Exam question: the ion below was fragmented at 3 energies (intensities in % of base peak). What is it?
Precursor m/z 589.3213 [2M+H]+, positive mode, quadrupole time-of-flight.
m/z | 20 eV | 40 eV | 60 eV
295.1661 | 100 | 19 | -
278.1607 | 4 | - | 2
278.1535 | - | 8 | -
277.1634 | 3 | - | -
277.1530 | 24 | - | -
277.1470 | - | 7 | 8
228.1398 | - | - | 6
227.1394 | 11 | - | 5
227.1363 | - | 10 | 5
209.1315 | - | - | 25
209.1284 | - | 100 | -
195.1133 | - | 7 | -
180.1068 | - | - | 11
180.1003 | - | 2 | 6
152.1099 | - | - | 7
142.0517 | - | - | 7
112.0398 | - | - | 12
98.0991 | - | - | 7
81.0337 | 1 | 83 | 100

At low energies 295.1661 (C15H23N2O4+) dominates the spectrum; 81.0337 (C5H5O+) does so at high energies.
Q: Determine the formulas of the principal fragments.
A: 295.1661 C15H23N2O4+, 277.1530 C15H21N2O3+, 227.1394 C11H19N2O3+, 209.1284 C11H17N2O2+, 112.0398 C5H6NO2+, 81.0337 C5H5O+
Q: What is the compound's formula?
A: C15H22N2O4
Q: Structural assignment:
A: CCC(C)(O)CNC(=O)C1CC(=O)N(Cc2ccco2)C1
Q: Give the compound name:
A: 1-[(furan-2-yl)methyl]-N-(2-hydroxy-2-methylbutyl)-5-oxopyrrolidine-3-carboxamide
